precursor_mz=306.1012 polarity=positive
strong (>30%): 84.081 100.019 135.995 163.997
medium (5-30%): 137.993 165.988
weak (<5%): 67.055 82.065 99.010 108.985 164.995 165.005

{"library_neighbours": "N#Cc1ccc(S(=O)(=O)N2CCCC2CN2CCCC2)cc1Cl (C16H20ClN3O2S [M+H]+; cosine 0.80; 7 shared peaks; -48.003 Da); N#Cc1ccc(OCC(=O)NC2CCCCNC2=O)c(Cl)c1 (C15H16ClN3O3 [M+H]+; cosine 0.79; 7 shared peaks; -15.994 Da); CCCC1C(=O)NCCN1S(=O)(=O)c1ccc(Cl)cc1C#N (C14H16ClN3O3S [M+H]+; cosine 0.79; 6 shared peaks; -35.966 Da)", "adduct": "[M+H]+", "formula": "C15H16ClN3O2", "fragments": "135.995 C7H3ClN+, 100.019 C7H2N+, 84.081 C5H10N+", "smiles": "CN(C(=O)c1cc(C#N)ccc1Cl)C1CCCCNC1=O", "instrument": "Bruker timsTOF Pro 2", "collision_energy": "60 eV", "ccs": "170.7"}
